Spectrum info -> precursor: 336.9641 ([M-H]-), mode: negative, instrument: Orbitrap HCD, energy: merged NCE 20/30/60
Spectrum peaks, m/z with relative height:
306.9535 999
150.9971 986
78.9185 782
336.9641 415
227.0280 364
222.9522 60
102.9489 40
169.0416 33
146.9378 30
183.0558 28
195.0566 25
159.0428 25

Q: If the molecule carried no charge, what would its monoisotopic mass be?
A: 337.9725
Q: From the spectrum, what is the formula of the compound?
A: C13H11BrN2O2S
Q: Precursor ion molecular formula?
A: C13H10BrN2O2S-
Q: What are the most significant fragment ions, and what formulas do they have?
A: 306.9535 C12H8BrN2OS-; 227.0280 C12H7N2OS-; 150.9971 C6H3N2OS-; 78.9185 Br-
Q: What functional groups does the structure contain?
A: amide; benzene ring; thiazole; aryl bromide
Q: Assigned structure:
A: O=C(Nc1nc2c(s1)COCC2)c1ccccc1Br
